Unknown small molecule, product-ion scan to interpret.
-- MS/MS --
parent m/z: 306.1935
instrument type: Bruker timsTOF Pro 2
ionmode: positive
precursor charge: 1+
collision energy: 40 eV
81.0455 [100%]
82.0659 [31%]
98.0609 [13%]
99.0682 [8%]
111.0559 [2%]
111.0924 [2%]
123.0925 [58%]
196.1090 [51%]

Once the [M+H]+ adduct is accounted for, M = 306.1935 - 1.0073 = 305.1862 Da.
For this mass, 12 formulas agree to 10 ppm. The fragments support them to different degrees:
C12H24FN5O3 -0.3 ppm, 100%
C13H28N3O3P -2.0 ppm, 100%
C15H23N5O2 +3.4 ppm, 100%
Tie-break: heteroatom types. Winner C15H23N5O2 (+3.4 ppm, RDBE 7); runner-up C12H24FN5O3 needs more element kinds.
Proposed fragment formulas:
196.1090 C9H14N3O2+, loss of C6H10N2
123.0925 C7H11N2+, loss of C8H13N3O2
98.0609 C5H8NO+, loss of C10H16N4O
82.0659 C5H8N+, loss of C10H16N4O2
81.0455 C4H5N2+, loss of C11H19N3O2
Each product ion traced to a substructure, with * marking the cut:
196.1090 *CN1CC(O)C(Oc2cnn(C)c2)C1
123.0925 *Cc1nccn1C(C)C
98.0609 *CN1CC(*)C(O)C1
81.0455 *c1cnn(C)c1
Final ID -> CC(C)n1ccnc1CN1CC(O)C(Oc2cnn(C)c2)C1 | C15H23N5O2
